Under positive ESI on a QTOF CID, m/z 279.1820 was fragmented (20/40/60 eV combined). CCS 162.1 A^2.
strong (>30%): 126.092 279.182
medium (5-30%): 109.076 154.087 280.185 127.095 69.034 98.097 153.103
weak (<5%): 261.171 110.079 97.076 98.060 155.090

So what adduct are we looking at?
[M+H]+
Neutral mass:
278.1743
Identify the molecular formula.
C14H22N4O2
Annotated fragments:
154.087 C8H12NO2+; 153.103 C8H13N2O+; 126.092 C7H12NO+; 109.076 C6H9N2+; 98.097 C6H12N+; 69.034 C4H5O+
Which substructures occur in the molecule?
amide, lactam, imidazole
Candidate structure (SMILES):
CCC(C(=O)NCCc1nccn1C)N1CCCC1=O
